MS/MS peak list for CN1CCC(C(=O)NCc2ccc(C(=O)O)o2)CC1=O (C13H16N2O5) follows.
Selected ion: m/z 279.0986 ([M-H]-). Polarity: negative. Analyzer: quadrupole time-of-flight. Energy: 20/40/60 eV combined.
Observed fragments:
LARGE (> 30 %) | 235.1090 [C12H15N2O3-], 96.0446 [C5H6NO-]
MEDIUM (5–30 %) | 155.0824 [C7H11N2O2-]
SMALL (≤ 5 %) | 279.0985 [C13H15N2O5-], 138.0557 [C7H8NO2-], 81.0214
